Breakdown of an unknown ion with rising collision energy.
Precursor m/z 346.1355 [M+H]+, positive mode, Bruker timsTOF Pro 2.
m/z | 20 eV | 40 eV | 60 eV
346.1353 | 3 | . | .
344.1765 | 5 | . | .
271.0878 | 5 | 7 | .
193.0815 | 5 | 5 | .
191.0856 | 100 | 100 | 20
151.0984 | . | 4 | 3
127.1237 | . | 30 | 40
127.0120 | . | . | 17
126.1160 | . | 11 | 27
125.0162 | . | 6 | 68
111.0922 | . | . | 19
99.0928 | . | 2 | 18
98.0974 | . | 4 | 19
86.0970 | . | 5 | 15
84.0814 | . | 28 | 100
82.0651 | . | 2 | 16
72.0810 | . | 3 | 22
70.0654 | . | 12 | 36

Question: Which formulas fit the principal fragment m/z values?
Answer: 127.1237 C7H15N2+; 126.1160 C7H14N2+; 125.0162 C5H5N2S+; 111.0922 C6H11N2+; 99.0928 C5H11N2+; 98.0974 C6H12N+; 86.0970 C5H12N+; 84.0814 C5H10N+
Question: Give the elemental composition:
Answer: C15H24ClN3O2S
Question: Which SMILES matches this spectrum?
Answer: CCN1CCCN(S(=O)(=O)N(C)Cc2ccc(Cl)cc2)CC1
